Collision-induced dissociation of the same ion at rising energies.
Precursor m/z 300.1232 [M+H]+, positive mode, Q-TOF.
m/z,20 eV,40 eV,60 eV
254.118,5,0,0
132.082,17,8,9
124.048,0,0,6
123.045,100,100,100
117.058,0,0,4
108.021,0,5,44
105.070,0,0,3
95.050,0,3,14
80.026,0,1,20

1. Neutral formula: C17H17NO4
2. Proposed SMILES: CCc1occc1C(=O)N1CCc2ccccc2C1C(=O)O
3. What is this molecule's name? 2-(2-ethylfuran-3-carbonyl)-1,2,3,4-tetrahydroisoquinoline-1-carboxylic acid
